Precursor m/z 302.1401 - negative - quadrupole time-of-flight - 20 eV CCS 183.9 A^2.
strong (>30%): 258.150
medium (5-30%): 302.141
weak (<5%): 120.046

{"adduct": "[M-H]-", "neutral_mass": "303.1471", "candidate_formulas": "C17H21NO4 (+1.0 ppm), C10H21N7O2S (-1.2 ppm), C14H22FNO5 (-2.7 ppm), C15H20F3NO2 (+9.1 ppm), C17H22ClN3 (-9.4 ppm); 23 CHNOPSFCl formulas within 10 ppm", "formula": "C17H21NO4", "fragments": "258.150 C16H20NO2-", "smiles": "COc1cc(CNC(=O)C2CC3CCC2C3)ccc1C(=O)O"}
